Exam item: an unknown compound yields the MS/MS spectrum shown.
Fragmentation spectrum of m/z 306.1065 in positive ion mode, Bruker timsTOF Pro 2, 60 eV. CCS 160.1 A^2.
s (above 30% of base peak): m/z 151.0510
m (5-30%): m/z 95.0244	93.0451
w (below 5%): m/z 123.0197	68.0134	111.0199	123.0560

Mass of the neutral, [M+H]+ basis: 306.1065 - 1.0073 = 305.0992 Da
Formula: C12H14F3N3O3, +1.6 ppm, RDBE 6 (one of 43 candidates at 10 ppm).
Fragment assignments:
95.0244 C4H3N2O+, loss of C8H12F3NO2
93.0451 C5H5N2+, loss of C7H10F3NO3
68.0134 C3H2NO+, loss of C9H13F3N2O2
Taken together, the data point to COC1(C(F)(F)F)CN(C(=O)c2cc3n(n2)CCCO3)C1 (C12H14F3N3O3).
